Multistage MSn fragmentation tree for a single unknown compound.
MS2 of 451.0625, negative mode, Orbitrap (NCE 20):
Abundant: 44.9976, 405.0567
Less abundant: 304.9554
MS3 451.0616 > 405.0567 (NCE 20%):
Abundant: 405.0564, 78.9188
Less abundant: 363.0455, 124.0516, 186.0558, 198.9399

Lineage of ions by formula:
C18H20BrN4O5- -(CH2O2)-> C17H18BrN4O3-
ADDUCT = [M+HCOO]-
FORMULA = C17H19BrN4O3
SMILES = COc1ccc(Br)c(C(=O)N2CCC(n3cc(NC(C)=O)cn3)C2)c1
